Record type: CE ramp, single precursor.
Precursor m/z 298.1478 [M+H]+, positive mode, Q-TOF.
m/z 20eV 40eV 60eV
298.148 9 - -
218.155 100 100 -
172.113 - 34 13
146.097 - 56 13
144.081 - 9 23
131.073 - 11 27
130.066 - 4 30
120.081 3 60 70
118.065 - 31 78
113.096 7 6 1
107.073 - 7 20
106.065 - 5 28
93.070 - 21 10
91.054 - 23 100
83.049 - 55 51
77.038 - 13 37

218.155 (C14H20NO+) dominates at low energy and 91.054 (C7H7+) at high energy.
Fragments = 218.155 C14H20NO+, 172.113 C12H14N+, 146.097 C10H12N+, 144.081 C10H10N+, 131.073 C9H9N+, 130.066 C9H8N+, 120.081 C8H10N+, 118.065 C8H8N+
Formula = C15H23NO3S
Smiles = CS(=O)(=O)Cc1ccccc1NCCC1CCOCC1
